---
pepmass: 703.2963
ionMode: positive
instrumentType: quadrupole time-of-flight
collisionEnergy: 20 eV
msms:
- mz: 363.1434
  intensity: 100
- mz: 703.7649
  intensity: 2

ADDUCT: [2M+Na]+
FORMULA: C18H20N4O3
